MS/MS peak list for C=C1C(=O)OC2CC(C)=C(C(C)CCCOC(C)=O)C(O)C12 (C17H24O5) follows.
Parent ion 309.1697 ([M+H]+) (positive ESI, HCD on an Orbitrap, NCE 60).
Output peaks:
157.101 218 C12H13+
143.085 813 C11H11+
142.078 399 C11H10+
131.085 272 C10H11+
129.070 957 C10H9+
128.062 999 C10H8+
121.065 336 C8H9O+
119.085 335 C9H11+
117.070 392 C9H9+
115.054 210 C9H7+
105.070 921 C8H9+
93.070 228 C7H9+
91.054 588 C7H7+
79.054 216 C6H7+
69.070 262 C5H9+
55.054 216 C4H7+
